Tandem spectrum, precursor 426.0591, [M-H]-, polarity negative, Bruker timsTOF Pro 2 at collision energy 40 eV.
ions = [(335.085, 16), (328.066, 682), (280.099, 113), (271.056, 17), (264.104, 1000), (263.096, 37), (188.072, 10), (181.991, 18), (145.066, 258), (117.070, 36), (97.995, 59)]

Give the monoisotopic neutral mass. 427.0660. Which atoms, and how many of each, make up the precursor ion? C20H16N3O4S2-. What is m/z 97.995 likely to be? C3H2N2S-. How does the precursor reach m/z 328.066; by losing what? C3H2N2S. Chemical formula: C20H17N3O4S2. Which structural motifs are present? amide; sulfonamide; benzene ring; furan; thiazole. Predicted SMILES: Cc1ccc2oc(C(=O)Nc3ccc(S(=O)(=O)Nc4nccs4)cc3)c(C)c2c1.
